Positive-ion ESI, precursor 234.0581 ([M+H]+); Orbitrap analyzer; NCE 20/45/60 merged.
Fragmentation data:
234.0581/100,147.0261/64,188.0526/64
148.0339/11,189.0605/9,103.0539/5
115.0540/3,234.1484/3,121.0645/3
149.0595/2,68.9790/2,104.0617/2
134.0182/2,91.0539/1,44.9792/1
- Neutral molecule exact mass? 233.0510
- Deduce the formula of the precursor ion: C12H12NO2S+
- Assign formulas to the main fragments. 189.0605 C11H11NS+; 188.0526 C11H10NS+; 103.0539 C8H7+
- Loss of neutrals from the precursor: CH2O2 (formic acid (or H2O + CO)) to 188.0526
- Top-ranked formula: C12H11NO2S
- What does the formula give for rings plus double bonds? 8
- Which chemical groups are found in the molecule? carboxylic acid; benzene ring; thiazole
- Resolved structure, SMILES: Cc1nc(-c2ccc(CC(=O)O)cc2)cs1
- Library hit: 2-[4-(2-methyl-1,3-thiazol-4-yl)phenyl]acetic acid
